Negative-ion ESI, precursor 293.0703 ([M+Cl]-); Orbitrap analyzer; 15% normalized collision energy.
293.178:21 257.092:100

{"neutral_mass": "258.1004", "formula": "C14H14N2O3", "smiles": "Cn1cc(C(=O)NC2(C(=O)O)CC2)c2ccccc21"}
